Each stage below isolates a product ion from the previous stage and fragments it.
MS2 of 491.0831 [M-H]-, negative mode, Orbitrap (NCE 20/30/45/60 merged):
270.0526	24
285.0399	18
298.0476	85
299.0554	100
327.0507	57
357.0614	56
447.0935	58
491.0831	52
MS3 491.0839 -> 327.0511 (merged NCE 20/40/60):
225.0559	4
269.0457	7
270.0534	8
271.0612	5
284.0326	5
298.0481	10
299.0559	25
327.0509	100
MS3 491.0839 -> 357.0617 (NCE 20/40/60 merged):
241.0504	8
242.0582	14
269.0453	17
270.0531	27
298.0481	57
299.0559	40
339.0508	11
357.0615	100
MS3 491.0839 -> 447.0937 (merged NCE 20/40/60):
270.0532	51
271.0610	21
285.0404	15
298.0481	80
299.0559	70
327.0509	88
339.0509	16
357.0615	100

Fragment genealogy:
C22H19O13- -(C5H8O6)-> C17H11O7-
C22H19O13- -(C4H6O5)-> C18H13O8-
C22H19O13- -(CO2)-> C21H19O11-
Formula: C22H20O13
Class: Benzenoids / Anthracenes
Name: Carminic acid
Smiles: Cc1c(C(=O)O)c(O)cc2c1C(=O)c1c(O)c(C3OC(CO)C(O)C(O)C3O)c(O)c(O)c1C2=O
